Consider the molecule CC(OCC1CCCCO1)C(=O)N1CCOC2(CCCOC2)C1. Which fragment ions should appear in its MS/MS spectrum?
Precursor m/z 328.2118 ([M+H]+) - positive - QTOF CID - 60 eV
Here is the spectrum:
ions = [(74.0611, 12, "C3H8NO+"), (77.0396, 30, "C6H5+"), (79.0550, 86, "C6H7+"), (81.0708, 100, "C6H9+"), (84.0819, 19, "C5H10N+"), (97.0656, 44, "C6H9O+"), (99.0450, 13, "C5H7O2+"), (99.0807, 12, "C6H11O+"), (100.0771, 16, "C5H10NO+"), (114.0914, 15, "C6H12NO+"), (126.0913, 11, "C7H12NO+"), (184.1337, 23, "C10H18NO2+")]
CCS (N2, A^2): 177.6
